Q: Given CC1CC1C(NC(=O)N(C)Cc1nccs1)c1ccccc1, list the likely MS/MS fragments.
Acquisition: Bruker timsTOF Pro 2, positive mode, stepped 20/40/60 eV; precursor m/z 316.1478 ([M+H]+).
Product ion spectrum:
intense (> 30 %) | 91.0546 [C7H7+]	117.0703 [C9H9+]	145.1017 [C11H13+]
moderate (5–30 %) | 86.0061 [C3H4NS+]	105.0701 [C8H9+]	115.0547 [C9H7+]	128.0624 [C10H8+]	129.0487 [C5H9N2S+]	129.0701 [C10H9+]	130.0777 [C10H10+]	143.0859 [C11H11+]
faint (≤ 5 %) | 98.0064 [C4H4NS+]	103.0545 [C8H7+]	316.1474 [C17H22N3OS+]
